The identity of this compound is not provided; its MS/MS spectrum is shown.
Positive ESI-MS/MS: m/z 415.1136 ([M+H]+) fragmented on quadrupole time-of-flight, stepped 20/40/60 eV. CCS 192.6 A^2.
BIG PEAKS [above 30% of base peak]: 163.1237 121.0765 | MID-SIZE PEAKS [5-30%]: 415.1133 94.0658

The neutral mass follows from [M+H]+ as 415.1136 - 1.0073 = 414.1063 Da.
Elemental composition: C20H23BrN4O, +1.9 ppm, RDBE 11.
The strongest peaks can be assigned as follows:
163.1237 C10H15N2+, loss of C10H9BrN2O
121.0765 C7H9N2+, loss of C13H15BrN2O
94.0658 C6H8N+, loss of C14H16BrN3O
Which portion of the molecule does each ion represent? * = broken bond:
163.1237 *C1CCCc2cn(C(C)C)nc21
We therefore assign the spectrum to CC(C)n1cc2c(n1)C(NC(=O)Cc1c[nH]c3cc(Br)ccc13)CCC2, a compound of formula C20H23BrN4O.
